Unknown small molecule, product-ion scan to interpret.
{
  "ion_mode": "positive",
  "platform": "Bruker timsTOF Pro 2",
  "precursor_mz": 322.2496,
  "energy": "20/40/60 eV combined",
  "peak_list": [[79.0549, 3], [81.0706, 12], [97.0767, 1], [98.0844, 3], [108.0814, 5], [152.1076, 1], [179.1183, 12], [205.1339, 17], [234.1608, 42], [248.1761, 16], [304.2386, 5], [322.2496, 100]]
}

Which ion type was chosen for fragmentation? [M+H]+
Provide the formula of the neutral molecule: C18H31N3O2
RDB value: 5
Please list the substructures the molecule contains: amide, alcohol, tertiary amine, nitrile, piperazine
Give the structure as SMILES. C(C(O)C(C)(C)C)N1CCN(C(=O)C2(C#N)CCCCC2)CC1
